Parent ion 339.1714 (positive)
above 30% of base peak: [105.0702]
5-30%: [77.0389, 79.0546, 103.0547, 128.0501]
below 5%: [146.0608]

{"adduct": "[M+H]+", "formula": "C20H22N2O3", "diagnostic_ions": "77.0389 = phenyl", "smiles": "Cc1ccc(CN(CCO)C(=O)CC2C(=O)Nc3ccccc32)cc1", "name": "N-(2-hydroxyethyl)-N-[(4-methylphenyl)methyl]-2-(2-oxo-2,3-dihydro-1H-indol-3-yl)acetamide", "instrument": "Bruker timsTOF Pro 2", "collision_energy": "60 eV", "ccs": "182.7"}
